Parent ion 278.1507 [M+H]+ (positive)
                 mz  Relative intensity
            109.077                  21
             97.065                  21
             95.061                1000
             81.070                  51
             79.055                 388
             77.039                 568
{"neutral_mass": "277.1426", "candidate_formulas": "C14H19N3O3 (+2.8 ppm), C9H20ClN7O (+5.9 ppm), C9H19F4N3O2 (+7.5 ppm), C11H23N3O3S (-9.3 ppm); 12 CHNOPSFCl formulas within 10 ppm", "formula": "C14H19N3O3", "fragments": "95.061 C5H7N2+, 79.055 C6H7+, 77.039 C6H5+", "smiles": "Cn1cc(CCC(=O)NC2CC(C(=O)O)C3CC23)cn1", "instrument": "Bruker timsTOF Pro 2", "collision_energy": "60 eV"}
